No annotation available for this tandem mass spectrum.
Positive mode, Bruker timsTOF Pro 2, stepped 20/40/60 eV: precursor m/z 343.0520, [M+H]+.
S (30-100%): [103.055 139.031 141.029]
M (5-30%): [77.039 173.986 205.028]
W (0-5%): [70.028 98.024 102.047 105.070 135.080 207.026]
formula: C14H15ClN2O4S
smiles: CNS(=O)(=O)c1ccc(C(=O)NC(C)c2ccc(Cl)cc2)o1
